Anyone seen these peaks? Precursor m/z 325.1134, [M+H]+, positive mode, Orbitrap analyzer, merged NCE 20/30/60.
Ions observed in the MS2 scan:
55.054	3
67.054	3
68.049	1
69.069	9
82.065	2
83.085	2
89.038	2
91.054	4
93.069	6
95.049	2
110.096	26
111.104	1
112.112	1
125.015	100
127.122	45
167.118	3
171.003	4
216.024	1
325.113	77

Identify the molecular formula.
C16H21ClN2OS
Suggested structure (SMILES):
O=C(CSCc1ccccc1Cl)NN=C1CCCCCC1
Compound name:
(2-Chloro-benzylsulfanyl)-acetic acid cycloheptylidene-hydrazide
